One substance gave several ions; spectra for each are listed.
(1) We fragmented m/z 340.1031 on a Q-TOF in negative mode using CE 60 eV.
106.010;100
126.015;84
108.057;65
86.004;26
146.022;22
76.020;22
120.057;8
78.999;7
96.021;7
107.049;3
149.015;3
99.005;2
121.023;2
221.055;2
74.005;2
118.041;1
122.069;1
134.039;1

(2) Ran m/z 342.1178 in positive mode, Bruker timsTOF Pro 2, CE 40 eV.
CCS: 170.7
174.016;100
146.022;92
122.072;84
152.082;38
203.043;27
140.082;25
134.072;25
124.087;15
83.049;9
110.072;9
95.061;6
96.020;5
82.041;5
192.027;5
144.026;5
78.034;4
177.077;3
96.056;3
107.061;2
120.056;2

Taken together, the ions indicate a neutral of 341.1104 from 340.1031 as [M-H]-; 341.1105 from 342.1178 as [M+H]+.
Formula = C14H14F3N5O2
Fragments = from the [M+H]+ precursor, 203.043 C8H6F3N2O+; 174.016 C7H3F3NO+; 152.082 C7H10N3O+; 146.022 C6H3F3N+; 122.072 C6H8N3+
Smiles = O=C(NCC1CCOC1c1ncn[nH]1)c1ncccc1C(F)(F)F
